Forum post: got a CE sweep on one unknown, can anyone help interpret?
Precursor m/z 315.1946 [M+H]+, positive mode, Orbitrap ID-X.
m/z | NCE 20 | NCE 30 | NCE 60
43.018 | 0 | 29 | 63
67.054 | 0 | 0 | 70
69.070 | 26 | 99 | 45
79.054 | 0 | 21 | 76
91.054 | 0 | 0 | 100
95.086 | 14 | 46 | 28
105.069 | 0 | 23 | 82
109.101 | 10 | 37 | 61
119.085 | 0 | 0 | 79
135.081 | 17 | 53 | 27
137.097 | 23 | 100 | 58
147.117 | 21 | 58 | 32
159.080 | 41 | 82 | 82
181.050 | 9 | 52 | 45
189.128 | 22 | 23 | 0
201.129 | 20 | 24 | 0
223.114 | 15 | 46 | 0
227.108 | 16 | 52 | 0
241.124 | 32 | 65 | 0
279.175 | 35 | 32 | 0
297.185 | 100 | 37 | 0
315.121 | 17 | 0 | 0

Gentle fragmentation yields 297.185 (C20H25O2+) as the main ion, while stronger fragmentation makes 91.054 (C7H7+) the main ion.
Fragments	297.185 C20H25O2+, 279.175 C20H23O+, 241.124 C16H17O2+, 227.108 C15H15O2+, 223.114 C16H15O+, 201.129 C14H17O+, 189.128 C13H17O+, 159.080 C11H11O+
Formula	C20H26O3
Smiles	CC(C=CC1=C(C)C(=O)CCC1(C)C)=CC=CC(C)=CC(=O)O
Name	4-Oxoretinoic acid
